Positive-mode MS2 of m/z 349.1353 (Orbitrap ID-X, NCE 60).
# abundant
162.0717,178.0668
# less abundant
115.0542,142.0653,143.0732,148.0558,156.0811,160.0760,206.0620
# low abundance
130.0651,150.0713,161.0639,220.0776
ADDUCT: [M+H]+
CANDIDATE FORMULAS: C18H18F2N2O3 (-1.5 ppm), C21H17FN2O2 (+1.8 ppm), C13H16N8O4 (-4.1 ppm); 44 CHNOPSFCl formulas within 5 ppm
FORMULA: C21H17FN2O2
FRAGMENTS: 178.0668 C10H9FNO+, 162.0717 C10H9FN+, 148.0558 C9H7FN+
CLASS: Indolyl carboxylic acids and derivatives
SMILES: c1cc(Cc2c(C)n(CC(=O)O)c3ccc(F)cc23)nc2ccccc12
